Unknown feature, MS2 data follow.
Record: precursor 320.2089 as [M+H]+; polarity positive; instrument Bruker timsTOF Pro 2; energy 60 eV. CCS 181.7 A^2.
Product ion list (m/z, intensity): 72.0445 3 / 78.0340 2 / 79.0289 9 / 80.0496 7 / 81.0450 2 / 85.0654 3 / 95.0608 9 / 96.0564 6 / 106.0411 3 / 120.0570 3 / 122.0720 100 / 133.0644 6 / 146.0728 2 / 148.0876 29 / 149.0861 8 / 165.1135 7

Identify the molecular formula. C16H25N5O2
Assigned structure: CC(C)CC(=O)NCCC(=O)N1CCN(c2ncccn2)CC1
